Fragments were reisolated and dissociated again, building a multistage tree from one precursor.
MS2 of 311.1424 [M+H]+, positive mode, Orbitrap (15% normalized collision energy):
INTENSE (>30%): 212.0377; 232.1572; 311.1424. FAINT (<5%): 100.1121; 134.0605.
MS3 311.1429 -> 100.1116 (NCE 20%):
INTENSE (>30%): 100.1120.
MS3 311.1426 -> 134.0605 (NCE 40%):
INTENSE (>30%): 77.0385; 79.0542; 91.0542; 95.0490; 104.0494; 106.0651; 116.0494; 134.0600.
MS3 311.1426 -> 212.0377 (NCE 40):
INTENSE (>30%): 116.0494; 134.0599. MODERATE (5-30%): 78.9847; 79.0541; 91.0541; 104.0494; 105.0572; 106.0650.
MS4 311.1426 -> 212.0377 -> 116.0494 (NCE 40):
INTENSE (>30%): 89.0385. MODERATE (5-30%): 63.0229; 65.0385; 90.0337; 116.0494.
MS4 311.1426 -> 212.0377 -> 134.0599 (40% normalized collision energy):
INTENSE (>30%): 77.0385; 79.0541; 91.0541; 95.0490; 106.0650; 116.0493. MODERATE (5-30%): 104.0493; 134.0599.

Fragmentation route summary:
C15H23N2O3S+ -(C9H9NO3S)-> C6H14N+
C15H23N2O3S+ -(C7H15NO2S)-> C8H8NO+
C15H23N2O3S+ -(C6H13N)-> C9H10NO3S+ -(CH4O3S)-> C8H6N+
C15H23N2O3S+ -(C6H13N)-> C9H10NO3S+ -(CH2O2S)-> C8H8NO+
FORMULA: C15H22N2O3S
SMILES: CC1CCN(C(=O)c2ccccc2N(C)S(C)(=O)=O)CC1
